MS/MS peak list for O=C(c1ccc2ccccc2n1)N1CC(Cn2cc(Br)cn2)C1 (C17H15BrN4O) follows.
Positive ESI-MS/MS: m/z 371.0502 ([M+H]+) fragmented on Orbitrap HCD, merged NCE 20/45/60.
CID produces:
strong (>30%): 371.049 [C17H16BrN4O+] 146.060 216.997 241.992 [C8H9BrN3O+]
medium (5-30%): 158.955 [C4H4BrN2+] 225.102 [C14H13N2O+] 128.049 [C9H6N+] 174.055 185.071 [C11H9N2O+] 198.986 [C7H8BrN2+] 146.955 [C3H4BrN2+]
weak (<5%): 155.060 [C10H7N2+] 119.060 [C7H7N2+] 71.049
